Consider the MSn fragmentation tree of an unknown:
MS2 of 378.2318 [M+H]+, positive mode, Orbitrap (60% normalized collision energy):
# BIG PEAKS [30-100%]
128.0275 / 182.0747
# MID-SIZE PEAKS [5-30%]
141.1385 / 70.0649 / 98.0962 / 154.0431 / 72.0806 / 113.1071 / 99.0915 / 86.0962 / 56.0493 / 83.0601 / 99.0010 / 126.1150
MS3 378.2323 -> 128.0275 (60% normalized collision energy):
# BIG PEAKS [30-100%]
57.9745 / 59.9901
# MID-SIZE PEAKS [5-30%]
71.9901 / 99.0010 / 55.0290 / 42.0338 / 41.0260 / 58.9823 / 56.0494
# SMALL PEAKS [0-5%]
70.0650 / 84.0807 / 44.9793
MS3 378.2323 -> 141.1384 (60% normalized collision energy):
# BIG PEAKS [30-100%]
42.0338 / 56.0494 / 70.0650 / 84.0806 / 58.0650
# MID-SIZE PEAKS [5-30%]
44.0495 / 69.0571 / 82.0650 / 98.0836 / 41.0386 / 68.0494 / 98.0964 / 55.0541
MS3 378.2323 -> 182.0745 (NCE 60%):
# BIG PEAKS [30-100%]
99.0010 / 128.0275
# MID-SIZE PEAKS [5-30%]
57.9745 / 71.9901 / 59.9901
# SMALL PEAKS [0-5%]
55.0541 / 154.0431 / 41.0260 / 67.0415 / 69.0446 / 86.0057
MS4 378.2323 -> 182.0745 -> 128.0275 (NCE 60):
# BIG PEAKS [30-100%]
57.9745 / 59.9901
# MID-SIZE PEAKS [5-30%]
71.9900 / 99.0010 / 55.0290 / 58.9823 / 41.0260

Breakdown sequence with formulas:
C19H32N5OS+ -(C15H26N2O)-> C4H6N3S+
C19H32N5OS+ -(C11H15N3OS)-> C8H17N2+
C19H32N5OS+ -(C11H20N2O)-> C8H12N3S+ -(C4H6)-> C4H6N3S+
formula	C19H31N5OS
smiles	Cc1nnc(N2CCC(OCC#CCN3CCN(C(C)C)CC3)CC2)s1
